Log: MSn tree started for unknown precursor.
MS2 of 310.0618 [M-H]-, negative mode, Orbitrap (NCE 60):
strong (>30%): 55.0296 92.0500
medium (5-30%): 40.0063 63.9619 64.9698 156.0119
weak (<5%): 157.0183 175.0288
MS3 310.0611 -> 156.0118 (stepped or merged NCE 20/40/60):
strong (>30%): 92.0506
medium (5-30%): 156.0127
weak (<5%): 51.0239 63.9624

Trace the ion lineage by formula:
C11H12N5O4S- -(C5H6N4O2)-> C6H6NO2S-
What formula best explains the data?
C11H13N5O4S
SMILES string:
Cc1ncc(S(=O)(=O)NCc2nncn2C)cc1C(=O)O
